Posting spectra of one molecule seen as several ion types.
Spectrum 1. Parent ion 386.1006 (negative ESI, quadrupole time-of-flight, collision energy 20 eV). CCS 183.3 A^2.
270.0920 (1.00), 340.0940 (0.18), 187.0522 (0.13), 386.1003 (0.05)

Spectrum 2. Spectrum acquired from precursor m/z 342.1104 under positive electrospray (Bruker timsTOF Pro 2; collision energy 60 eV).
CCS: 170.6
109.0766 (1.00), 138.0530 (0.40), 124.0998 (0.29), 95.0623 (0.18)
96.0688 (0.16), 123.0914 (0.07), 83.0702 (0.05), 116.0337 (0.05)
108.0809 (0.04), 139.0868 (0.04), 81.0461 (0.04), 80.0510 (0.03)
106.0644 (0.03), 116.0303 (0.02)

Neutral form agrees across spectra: 341.1024 from 386.1006 as [M+HCOO]-, 341.1031 from 342.1104 as [M+H]+.
Q: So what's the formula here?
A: C12H18F3N3O3S
Q: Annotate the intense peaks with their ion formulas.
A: from the [M+HCOO]- precursor, 340.0940 C12H17F3N3O3S-; 270.0920 C11H16N3O3S-
Q: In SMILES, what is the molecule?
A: CCn1nc(C)c(S(=O)(=O)N2CCC(O)(C(F)(F)F)C2)c1C
